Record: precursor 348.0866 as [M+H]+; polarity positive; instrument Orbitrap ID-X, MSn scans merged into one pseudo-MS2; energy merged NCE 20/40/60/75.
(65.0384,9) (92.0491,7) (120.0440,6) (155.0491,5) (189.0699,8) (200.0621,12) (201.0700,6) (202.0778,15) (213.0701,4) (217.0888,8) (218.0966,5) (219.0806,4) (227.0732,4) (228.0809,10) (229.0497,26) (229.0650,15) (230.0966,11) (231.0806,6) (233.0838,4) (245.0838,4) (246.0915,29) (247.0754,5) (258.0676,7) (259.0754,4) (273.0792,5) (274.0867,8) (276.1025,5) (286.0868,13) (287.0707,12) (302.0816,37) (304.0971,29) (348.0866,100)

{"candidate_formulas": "C20H13NO5 (-0.1 ppm), C9H15F6NO6 (-3.0 ppm), C21H9N5O (-4.0 ppm), C8H16F3N7OS2 (-4.8 ppm); 49 CHNOPSFCl formulas within 5 ppm", "formula": "C20H13NO5", "class": "1-benzopyrans", "groups": "lactone; phenol; aniline nitrogen; benzene ring", "smiles": "Nc1ccc2c(c1)C1(OC2=O)c2ccc(O)cc2Oc2cc(O)ccc21", "name": "6-Aminofluorescein"}
